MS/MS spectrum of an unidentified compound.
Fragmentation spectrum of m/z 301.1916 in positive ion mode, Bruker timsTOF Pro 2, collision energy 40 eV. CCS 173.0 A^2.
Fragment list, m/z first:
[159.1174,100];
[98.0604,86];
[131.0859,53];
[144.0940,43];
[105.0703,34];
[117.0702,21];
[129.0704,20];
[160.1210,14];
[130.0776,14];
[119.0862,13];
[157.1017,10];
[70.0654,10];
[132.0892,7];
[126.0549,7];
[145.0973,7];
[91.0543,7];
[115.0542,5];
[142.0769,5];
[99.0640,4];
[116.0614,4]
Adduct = [M+H]+
Formula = C18H24N2O2
Rdbe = 8
Smiles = Cc1ccc2c(c1)CN(C(=O)CN1CCCC1=O)C(C)(C)C2
Name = 1-[2-oxo-2-(3,3,7-trimethyl-1,2,3,4-tetrahydroisoquinolin-2-yl)ethyl]pyrrolidin-2-one
